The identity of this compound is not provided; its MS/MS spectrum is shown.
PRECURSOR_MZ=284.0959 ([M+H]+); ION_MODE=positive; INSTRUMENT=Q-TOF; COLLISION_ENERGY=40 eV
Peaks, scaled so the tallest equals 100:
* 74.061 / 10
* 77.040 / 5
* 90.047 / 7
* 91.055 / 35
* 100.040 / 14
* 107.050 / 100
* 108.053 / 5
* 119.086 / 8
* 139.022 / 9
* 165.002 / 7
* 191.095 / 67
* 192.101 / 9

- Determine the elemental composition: C13H17NO4S
- SMILES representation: CCS(=O)(=O)c1ccc(CC(=O)N2CC(O)C2)cc1
